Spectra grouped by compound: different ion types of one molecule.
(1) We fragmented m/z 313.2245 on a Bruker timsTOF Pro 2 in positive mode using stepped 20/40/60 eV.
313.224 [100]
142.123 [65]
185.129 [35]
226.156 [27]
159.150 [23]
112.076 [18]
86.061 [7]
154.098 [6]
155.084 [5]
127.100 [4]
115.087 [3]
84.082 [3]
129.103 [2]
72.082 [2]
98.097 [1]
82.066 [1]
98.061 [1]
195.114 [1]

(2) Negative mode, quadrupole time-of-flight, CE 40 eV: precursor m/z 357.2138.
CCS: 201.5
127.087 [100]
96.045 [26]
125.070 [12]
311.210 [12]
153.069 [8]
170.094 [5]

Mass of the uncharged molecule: 312.2172 from 313.2245 as [M+H]+; 312.2156 from 357.2138 as [M+HCOO]-.
Question: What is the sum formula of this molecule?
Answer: C15H28N4O3
Question: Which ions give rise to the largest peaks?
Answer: from the [M+HCOO]- precursor, 311.210 C15H27N4O3-, 153.069 C7H9N2O2-, 127.087 C6H11N2O-, 125.070 C6H9N2O-, 96.045 C5H6NO-
Question: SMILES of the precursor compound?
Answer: CN1CC(NC(=O)NC(C)(C)CN2CCOCC2)CCC1=O
